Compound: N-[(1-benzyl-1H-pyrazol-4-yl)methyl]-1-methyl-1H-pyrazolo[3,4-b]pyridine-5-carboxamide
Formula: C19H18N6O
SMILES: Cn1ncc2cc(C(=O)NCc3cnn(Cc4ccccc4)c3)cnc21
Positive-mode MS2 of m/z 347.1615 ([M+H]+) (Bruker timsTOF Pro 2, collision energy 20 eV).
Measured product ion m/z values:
strong (>30%): 91.055 [C7H7+] 347.162 [C19H19N6O+]
medium (5-30%): 159.092 [C10H11N2+] 160.051 [C8H6N3O+] 171.092 [C11H11N2+] 189.077 [C9H9N4O+] 224.119 267.125
weak (<5%): 81.045 [C4H5N2+]
CCS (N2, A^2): 194.6
